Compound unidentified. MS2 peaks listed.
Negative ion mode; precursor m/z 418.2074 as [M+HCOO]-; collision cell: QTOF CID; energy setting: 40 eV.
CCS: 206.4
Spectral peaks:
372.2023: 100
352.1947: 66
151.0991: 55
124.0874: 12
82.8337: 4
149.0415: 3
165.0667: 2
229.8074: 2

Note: [M+HCOO]- assumed; M = 418.2074 - 44.9982 = 373.2092 Da.
Formula: C17H26F3N5O, +0.7 ppm, RDBE 6 (one of 43 candidates at 10 ppm).
My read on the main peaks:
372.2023 C17H25F3N5O-, loss of formic acid from the adduct (CH2O2)
352.1947 C17H24F2N5O-, loss of CH3FO2
151.0991 C7H11N4-, loss of C11H16F3NO3
124.0874 C6H10N3-, loss of C12H17F3N2O3
Matched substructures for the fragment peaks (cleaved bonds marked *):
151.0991 *NCc1cnc(N(C)C)n1C
124.0874 *c1cnc(N(C)C)n1C
Output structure CN(C)c1ncc(CNC(=O)N2CCC(C(F)(F)F)C3(CCC3)C2)n1C, formula C17H26F3N5O.
